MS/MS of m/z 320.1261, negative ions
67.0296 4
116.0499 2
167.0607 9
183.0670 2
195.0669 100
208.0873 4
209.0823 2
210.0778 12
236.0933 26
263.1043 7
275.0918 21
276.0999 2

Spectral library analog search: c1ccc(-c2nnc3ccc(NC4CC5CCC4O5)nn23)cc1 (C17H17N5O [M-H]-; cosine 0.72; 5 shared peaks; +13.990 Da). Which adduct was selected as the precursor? [M-H]-. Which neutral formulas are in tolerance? C12H20FN3O6 (-0.7 ppm), C8H16F5N7O (-0.8 ppm), C16H15N7O (-1.3 ppm), C13H21F2N3O2S (+3.5 ppm), C12H23ClF3NO3 (+4.7 ppm); 20 CHNOPSFCl formulas within 5 ppm. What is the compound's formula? C16H15N7O. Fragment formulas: 210.0778 C11H8N5-; 195.0669 C11H7N4-; 67.0296 C3H3N2-. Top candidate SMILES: OCCn1cc(Nc2ccc3nnc(-c4ccccc4)n3n2)cn1. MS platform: Orbitrap ID-X. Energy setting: 45% (normalized).
